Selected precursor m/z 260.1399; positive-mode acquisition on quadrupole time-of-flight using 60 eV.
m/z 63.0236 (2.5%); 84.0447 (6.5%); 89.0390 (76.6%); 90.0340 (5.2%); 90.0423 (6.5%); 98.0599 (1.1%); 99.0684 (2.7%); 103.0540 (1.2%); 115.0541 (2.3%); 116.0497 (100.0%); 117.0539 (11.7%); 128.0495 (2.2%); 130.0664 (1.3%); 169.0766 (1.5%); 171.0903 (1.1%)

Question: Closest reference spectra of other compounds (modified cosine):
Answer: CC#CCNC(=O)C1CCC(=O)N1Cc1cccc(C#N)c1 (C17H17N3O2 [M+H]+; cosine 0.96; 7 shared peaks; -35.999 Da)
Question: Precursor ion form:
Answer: [M+H]+
Question: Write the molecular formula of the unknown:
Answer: C14H17N3O2
Question: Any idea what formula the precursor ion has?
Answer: C14H18N3O2+
Question: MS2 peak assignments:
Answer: 116.0497 C8H6N+; 89.0390 C7H5+; 84.0447 C4H6NO+
Question: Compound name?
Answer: (2R,3S)-4-[(2-cyanophenyl)methyl]-2-methylmorpholine-3-carboxamide
Question: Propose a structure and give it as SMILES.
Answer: CC1OCCN(Cc2ccccc2C#N)C1C(N)=O
